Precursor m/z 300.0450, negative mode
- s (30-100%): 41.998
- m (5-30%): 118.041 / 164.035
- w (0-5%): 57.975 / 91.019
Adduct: [M-H]-
Formula: C14H11N3O3S
Which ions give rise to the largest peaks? 164.035 C8H6NO3-; 57.975 CNS-; 41.998 CNO-
What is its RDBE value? 11
SMILES: O=C(NC(=S)Nc1cccnc1)c1ccc2c(c1)OCO2
Which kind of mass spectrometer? Orbitrap ID-X
Energy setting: NCE 60
